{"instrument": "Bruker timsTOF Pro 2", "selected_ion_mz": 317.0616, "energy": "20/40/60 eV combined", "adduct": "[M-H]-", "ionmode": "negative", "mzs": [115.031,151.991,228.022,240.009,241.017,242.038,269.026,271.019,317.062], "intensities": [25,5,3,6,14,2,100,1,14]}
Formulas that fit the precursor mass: C12H15FN2O5S (+1.0 ppm), C15H12ClFN4O (+1.6 ppm), C15H20ClFS2 (+3.1 ppm), C7H19ClN6O2S2 (-3.4 ppm), C14H13F3O5 (-8.3 ppm); 79 CHNOPSFCl formulas within 10 ppm. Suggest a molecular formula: C15H12ClFN4O. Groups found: amide, benzene ring, aryl fluoride, aryl chloride. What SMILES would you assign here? CCn1nnc2cc(C(=O)Nc3cccc(Cl)c3F)ccc21. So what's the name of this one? N-(3-chloro-2-fluorophenyl)-1-ethyl-1H-1,2,3-benzotriazole-5-carboxamide.
